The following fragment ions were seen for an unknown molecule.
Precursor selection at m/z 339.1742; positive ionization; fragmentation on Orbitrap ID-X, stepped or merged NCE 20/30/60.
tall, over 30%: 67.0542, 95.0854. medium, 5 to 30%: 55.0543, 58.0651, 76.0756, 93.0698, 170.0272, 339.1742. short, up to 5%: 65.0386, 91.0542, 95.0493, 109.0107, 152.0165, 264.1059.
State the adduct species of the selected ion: [M+H]+
From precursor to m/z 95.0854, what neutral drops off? C10H16N2O3S
Formula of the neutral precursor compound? C17H26N2O3S
IHD? 6
What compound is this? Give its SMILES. CN(CCO)S(=O)(=O)c1ccccc1CNC1CCC12CCC2
